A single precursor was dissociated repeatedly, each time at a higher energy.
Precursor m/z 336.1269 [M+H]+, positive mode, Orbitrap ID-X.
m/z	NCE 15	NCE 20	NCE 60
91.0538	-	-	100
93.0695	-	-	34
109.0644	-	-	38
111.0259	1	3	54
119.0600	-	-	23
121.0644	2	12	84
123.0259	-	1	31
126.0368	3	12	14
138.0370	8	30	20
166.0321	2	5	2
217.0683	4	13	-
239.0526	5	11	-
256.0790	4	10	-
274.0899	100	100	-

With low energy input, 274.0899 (C15H16NO2S+) is the prominent product ion; with high energy input, 91.0538 (C7H7+) is.
1. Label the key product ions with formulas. 274.0899 C15H16NO2S+, 138.0370 C7H8NS+, 126.0368 C6H8NS+, 123.0259 C7H7S+, 121.0644 C8H9O+, 111.0259 C6H7S+, 109.0644 C7H9O+, 93.0695 C7H9+
2. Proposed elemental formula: C17H21NO4S
3. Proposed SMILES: Cc1ccccc1OCC(=O)NCC(OCCO)c1ccsc1
